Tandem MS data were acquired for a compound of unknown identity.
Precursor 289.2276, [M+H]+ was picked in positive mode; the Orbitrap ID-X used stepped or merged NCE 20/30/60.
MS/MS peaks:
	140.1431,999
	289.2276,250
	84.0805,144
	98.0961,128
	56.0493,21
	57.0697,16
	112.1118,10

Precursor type [M+H]+; M(neutral) = 289.2276 - 1.0073 = 288.2203 Da.
Candidates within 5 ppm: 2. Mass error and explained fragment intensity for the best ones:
C18H28N2O +0.6 ppm, 100%
C15H29FN2O2 -3.4 ppm, 100%
Tied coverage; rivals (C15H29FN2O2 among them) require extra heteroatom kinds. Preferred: C18H28N2O, +0.6 ppm, RDBE 6.
Fragments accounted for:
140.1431 C9H18N+, loss of C9H11NO
98.0961 C6H12N+, loss of C12H17NO
84.0805 C5H10N+, loss of C13H19NO; tetrahydropyridinium (piperidine type)
Explained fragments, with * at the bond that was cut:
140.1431 *C1CCCCN1CCCC
Chemical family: Organic acids and derivatives > Carboxylic acids and derivatives > Amino acids, peptides, and analogues
The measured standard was Levobupivacaine (C18H28N2O), SMILES CCCCN1CCCCC1C(=O)Nc1c(C)cccc1C.
